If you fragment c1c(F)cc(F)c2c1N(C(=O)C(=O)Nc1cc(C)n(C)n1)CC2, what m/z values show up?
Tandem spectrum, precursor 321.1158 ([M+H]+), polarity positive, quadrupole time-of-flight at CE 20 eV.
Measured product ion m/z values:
138.0669 999
166.0614 68 C7H8N3O2+
321.1162 142 C15H15F2N4O2+
CCS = 175.9
